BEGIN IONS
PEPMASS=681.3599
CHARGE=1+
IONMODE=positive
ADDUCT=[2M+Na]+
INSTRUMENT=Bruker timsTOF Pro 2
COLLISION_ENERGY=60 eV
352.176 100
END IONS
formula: C17H23N5O2
fragments: 352.176 C17H23N5NaO2+
